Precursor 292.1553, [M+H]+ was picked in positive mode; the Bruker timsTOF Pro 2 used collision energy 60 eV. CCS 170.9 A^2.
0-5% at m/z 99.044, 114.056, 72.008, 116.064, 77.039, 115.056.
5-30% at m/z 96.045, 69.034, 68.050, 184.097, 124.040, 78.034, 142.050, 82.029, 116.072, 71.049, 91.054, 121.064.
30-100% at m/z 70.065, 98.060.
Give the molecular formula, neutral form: C16H21NO4. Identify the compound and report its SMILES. Cc1ccccc1OCCCC(=O)N1CCC(C(=O)O)C1.
